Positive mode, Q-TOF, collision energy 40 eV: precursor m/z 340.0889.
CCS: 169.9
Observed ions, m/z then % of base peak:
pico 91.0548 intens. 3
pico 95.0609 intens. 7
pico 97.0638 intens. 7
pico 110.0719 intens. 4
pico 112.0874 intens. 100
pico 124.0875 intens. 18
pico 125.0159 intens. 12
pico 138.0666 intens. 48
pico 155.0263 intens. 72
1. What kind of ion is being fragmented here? [M+H]+
2. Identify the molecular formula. C15H18ClN3O2S
3. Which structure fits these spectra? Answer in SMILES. COc1ccc(Cl)c(CSCC(=O)Nc2cc(C)nn2C)c1
4. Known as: 2-{[(2-chloro-5-methoxyphenyl)methyl]sulfanyl}-N-(1,3-dimethyl-1H-pyrazol-5-yl)acetamide
